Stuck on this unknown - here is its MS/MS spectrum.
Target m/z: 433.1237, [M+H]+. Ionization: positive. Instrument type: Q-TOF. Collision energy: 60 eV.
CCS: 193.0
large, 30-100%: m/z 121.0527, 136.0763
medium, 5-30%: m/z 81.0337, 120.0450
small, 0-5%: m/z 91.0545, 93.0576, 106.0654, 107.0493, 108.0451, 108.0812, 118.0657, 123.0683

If [M+H]+ is correct, the neutral compound is 433.1237 - 1.0073 = 432.1164 Da.
Elemental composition C21H21FN2O5S (+2.1 ppm, RDBE 12), picked from 278 formulas within 10 ppm.
Fragments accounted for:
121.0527 C7H7NO+, loss of C14H15FNO4S
120.0450 C7H6NO+, loss of C14H16FNO4S
108.0812 C7H10N+, loss of C14H12FNO5S
93.0576 C6H7N+, loss of C15H15FNO5S
81.0337 C5H5O+, loss of C16H17FN2O4S
Assign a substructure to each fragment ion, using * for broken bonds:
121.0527 *N(*)c1ccccc1OC
120.0450 *N(*)c1ccccc1OC
81.0337 *Cc1ccco1
The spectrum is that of N-[(furan-2-yl)methyl]-2-[N-(2-methoxyphenyl)-4-fluorobenzenesulfonamido]-N-methylacetamide, C21H21FN2O5S, SMILES COc1ccccc1N(CC(=O)N(C)Cc1ccco1)S(=O)(=O)c1ccc(F)cc1.
